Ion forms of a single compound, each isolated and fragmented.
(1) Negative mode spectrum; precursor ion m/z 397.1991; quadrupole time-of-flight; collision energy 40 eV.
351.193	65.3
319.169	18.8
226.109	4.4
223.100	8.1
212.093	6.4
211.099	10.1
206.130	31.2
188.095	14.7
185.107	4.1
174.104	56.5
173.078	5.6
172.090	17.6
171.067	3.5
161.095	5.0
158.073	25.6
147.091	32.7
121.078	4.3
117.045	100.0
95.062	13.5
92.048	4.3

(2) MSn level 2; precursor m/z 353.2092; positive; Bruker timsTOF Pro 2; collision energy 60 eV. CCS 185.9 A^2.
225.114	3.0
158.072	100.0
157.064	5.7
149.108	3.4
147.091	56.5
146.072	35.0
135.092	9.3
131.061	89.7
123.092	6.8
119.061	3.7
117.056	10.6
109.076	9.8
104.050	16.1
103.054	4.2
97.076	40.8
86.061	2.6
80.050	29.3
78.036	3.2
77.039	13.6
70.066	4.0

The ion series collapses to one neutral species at 352.2009 from 397.1991 as [M+HCOO]-, 352.2019 from 353.2092 as [M+H]+.
1. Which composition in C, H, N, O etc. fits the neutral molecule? C19H24N6O
2. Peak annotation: from the [M+H]+ precursor, 158.072 C9H8N3+; 147.091 C9H11N2+; 146.072 C8H8N3+; 131.061 C8H7N2+; 97.076 C5H9N2+
3. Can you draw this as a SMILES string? COC1CC(c2nc(C)c(C)[nH]2)N(Cc2ncnn2-c2ccccc2)C1
4. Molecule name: 5-{[(2S,4R)-2-(4,5-dimethyl-1H-imidazol-2-yl)-4-methoxypyrrolidin-1-yl]methyl}-1-phenyl-1H-1,2,4-triazole
